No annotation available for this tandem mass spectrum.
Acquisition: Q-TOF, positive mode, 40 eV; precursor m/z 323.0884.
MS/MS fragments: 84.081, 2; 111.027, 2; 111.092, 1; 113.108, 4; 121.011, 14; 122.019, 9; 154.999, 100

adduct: [M+H]+
neutral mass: 322.0810
precursor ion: C15H19N2O2S2+
formula: C15H18N2O2S2
groups: amide; lactam; thioether; piperazine; thiophene
smiles: C1(=O)CN(C(=O)C2SCCc3sccc32)CCN1C1CC1
